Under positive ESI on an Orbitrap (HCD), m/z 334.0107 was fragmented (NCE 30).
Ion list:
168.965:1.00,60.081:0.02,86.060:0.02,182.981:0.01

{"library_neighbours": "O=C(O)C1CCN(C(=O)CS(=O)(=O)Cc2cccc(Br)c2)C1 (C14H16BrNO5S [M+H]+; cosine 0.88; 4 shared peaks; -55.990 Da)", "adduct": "[M+H]+", "neutral_mass": "333.0034", "formula": "C12H16BrNO3S", "precursor_ion": "C12H17BrNO3S+", "fragments": "168.965 C7H6Br+", "smiles": "C(=O)(CS(=O)(=O)Cc1ccc(Br)cc1)N(C)CC"}
